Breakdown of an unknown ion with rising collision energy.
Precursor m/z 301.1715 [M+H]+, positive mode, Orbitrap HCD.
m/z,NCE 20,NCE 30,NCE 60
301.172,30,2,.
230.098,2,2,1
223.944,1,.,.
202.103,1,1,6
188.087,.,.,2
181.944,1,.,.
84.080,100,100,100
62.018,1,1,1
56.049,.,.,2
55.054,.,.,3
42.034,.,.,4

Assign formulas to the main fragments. 84.080 C5H10N+. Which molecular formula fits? C18H21FN2O. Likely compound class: Organoheterocyclic compounds > Pyrroles > Substituted pyrroles. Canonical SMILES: Cc1cc(C(=O)CN2CCCC2)c(C)n1-c1ccc(F)cc1.
